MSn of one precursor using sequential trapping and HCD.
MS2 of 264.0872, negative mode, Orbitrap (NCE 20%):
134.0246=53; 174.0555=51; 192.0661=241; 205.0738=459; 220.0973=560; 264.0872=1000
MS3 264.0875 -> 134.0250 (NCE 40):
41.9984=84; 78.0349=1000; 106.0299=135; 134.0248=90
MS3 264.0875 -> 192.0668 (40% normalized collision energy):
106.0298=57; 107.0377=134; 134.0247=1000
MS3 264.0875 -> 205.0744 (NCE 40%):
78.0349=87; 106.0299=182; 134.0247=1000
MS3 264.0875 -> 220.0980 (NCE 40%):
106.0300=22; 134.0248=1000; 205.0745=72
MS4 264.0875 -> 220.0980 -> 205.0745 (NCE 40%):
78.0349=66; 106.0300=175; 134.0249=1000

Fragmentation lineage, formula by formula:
C13H14NO5- -(C6H10O3)-> C7H4NO2-
C13H14NO5- -(C3H4O2)-> C10H10NO3-
C13H14NO5- -(C2H3O2)-> C11H11NO3-
C13H14NO5- -(CO2)-> C12H14NO3- -(CH3)-> C11H11NO3-
ADDUCT: [M-H]-
FORMULA: C13H15NO5
SMILES: COc1ccc(NC(=O)C2CCCO2)c(C(=O)O)c1
NAME: 5-methoxy-2-[(2S)-oxolane-2-amido]benzoic acid
